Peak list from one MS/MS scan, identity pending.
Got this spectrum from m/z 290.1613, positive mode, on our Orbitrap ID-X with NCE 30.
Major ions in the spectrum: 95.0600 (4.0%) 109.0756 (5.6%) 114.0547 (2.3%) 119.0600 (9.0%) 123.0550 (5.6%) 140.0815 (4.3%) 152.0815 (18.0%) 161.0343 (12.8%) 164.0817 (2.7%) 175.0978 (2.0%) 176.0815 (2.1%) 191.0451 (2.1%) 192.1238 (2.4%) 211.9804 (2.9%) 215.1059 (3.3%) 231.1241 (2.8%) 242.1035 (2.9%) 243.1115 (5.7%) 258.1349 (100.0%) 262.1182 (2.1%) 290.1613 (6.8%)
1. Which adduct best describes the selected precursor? [M+H]+
2. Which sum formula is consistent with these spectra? C14H19N5O2
3. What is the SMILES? c1(C2(OC)CN(c3nc(C)cc(OC)n3)C2)ccnn1C
